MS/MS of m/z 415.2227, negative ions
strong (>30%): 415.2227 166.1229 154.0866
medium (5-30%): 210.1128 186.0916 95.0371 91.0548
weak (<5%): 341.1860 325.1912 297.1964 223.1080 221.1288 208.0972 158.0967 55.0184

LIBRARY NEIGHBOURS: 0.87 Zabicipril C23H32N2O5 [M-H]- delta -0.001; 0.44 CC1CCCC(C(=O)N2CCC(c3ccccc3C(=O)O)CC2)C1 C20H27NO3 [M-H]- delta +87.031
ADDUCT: [M-H]-
FORMULA: C23H32N2O5
FRAGMENTS: 210.1128 C11H16NO3-, 186.0916 C12H12NO-, 166.1229 C10H16NO-, 154.0866 C8H12NO2-, 91.0548 C7H7-
SMILES: CCOC(=O)C(CCc1ccccc1)NC(C)C(=O)N1C(C(=O)O)CC2CCCC21
NAME: Ramipril (Altace)
INSTRUMENT: Orbitrap ID-X
COLLISION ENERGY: NCE 20/30/60 merged
